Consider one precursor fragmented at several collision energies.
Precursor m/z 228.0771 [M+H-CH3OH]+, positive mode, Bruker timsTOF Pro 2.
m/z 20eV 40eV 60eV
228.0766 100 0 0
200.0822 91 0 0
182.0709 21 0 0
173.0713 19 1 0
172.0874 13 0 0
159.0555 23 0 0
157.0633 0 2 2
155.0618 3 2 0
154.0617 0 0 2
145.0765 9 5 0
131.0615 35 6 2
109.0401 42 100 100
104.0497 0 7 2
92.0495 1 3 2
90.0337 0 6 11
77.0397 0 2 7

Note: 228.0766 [C12H10N3O2+] is the top peak at low CE, replaced by 109.0401 [C5H5N2O+] once the energy is high.
Which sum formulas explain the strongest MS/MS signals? 200.0822 C11H10N3O+, 182.0709 C11H8N3+, 172.0874 C10H10N3+, 109.0401 C5H5N2O+, 90.0337 C6H4N+. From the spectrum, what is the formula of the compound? C13H13N3O3. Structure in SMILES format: COC(=O)c1cccc(NC(=O)c2cc(C)n[nH]2)c1. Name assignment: methyl 3-(3-methyl-1H-pyrazole-5-amido)benzoate.
